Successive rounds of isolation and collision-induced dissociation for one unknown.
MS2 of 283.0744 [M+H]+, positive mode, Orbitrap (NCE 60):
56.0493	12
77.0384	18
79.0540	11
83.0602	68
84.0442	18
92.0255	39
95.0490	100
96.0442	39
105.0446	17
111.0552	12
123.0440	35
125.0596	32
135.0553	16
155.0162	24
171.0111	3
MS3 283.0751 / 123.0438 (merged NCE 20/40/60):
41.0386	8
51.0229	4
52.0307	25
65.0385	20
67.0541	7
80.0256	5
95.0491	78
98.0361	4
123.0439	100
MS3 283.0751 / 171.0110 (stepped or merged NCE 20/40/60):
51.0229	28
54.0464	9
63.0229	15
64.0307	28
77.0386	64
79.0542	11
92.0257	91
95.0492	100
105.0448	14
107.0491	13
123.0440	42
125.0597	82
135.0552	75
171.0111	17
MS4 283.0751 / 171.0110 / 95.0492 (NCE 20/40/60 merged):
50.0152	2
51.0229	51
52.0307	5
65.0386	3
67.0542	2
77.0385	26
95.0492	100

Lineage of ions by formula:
C12H15N2O4S+, minus C5H8N2O gives C7H7O3S+, minus CO2S gives C6H7O+
FORMULA: C12H14N2O4S
SMILES: COc1ccc(S(=O)(=O)NCc2ocnc2C)cc1
